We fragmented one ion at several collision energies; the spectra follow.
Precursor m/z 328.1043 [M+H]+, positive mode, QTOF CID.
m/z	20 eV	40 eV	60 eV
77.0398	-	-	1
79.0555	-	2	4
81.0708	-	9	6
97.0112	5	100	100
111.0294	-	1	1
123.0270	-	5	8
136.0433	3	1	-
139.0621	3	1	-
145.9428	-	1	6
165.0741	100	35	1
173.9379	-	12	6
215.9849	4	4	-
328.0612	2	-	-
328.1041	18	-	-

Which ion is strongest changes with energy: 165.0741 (C10H13S+) at the low end, 97.0112 (C5H5S+) at the high end.
FRAGMENTS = 165.0741 C10H13S+; 97.0112 C5H5S+
FORMULA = C15H21NO3S2
SMILES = s1cccc1C1(C(=O)N2CC(S(C)(=O)=O)C2)CCCCC1
